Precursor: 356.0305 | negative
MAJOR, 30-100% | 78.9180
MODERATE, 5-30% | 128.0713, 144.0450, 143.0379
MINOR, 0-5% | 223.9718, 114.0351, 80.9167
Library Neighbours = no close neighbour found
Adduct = [M-H]-
Formula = C15H17BrFNO3
Diagnostic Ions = 78.9180 = bromide
Rdbe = 7
Smiles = CC1(C(=O)O)CCN(C(=O)CCc2ccc(Br)cc2F)C1
Instrument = Bruker timsTOF Pro 2
Collision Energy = 60 eV
Ccs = 173.2
